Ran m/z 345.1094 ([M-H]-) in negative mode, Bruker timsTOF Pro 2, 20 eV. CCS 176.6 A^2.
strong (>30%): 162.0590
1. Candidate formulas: C15H20F2N2O3S (+1.2 ppm), C13H20ClFN6S (+6.9 ppm), C12H24FO8P (-7.5 ppm); 88 CHNOPSFCl formulas within 10 ppm
2. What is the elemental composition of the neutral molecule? C15H20F2N2O3S
3. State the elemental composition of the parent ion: C15H19F2N2O3S-
4. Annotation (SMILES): c1(CNC(=O)N2CCS(=O)(=O)CCC2C)c(F)cc(C)cc1F
